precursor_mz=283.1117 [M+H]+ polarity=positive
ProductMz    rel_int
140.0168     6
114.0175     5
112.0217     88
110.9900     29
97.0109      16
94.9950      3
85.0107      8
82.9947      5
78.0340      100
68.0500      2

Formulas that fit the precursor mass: C13H18N2O3S (+2.2 ppm), C11H20FO5P (+4.2 ppm), C8H19ClN6OS (+5.2 ppm); 30 CHNOPSFCl formulas within 10 ppm
Predicted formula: C13H18N2O3S
Main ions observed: 140.0168 C6H6NOS+; 112.0217 C5H6NS+; 110.9900 C5H3OS+; 97.0109 C5H5S+; 94.9950 C5H3S+; 85.0107 C4H5S+; 82.9947 C4H3S+; 78.0340 C5H4N+
Q: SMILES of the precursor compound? CC(=O)NCc1ccc(C(=O)NC2CCCOC2)s1
Which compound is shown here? 5-(acetamidomethyl)-N-(oxan-3-yl)thiophene-2-carboxamide
Which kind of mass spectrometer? Bruker timsTOF Pro 2
CE: 60 eV
Collision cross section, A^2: 167.1
